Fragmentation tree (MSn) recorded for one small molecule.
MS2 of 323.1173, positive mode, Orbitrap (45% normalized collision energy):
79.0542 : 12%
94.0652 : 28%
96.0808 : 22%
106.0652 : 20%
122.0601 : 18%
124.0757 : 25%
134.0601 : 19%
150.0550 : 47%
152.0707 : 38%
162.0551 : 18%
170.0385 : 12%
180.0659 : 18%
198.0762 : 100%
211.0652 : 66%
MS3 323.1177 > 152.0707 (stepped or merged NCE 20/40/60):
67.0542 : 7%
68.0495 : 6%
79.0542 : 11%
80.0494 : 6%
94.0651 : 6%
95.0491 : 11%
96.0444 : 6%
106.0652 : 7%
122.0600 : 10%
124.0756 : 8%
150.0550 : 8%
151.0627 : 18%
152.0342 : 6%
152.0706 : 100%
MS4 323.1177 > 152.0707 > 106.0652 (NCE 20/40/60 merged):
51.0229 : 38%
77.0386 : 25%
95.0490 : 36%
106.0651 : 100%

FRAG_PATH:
C14H19N4O3S+ -(C6H9N3OS)-> C8H10NO2+ -(CH2O2)-> C7H8N+
ADDUCT: [M+H]+
FORMULA: C14H18N4O3S
SMILES: CCCc1nnc(NC(=O)c2coc(C3CCOCC3)n2)s1
